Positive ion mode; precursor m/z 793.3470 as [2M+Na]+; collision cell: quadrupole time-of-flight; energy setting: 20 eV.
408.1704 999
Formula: C21H24FN3O3.
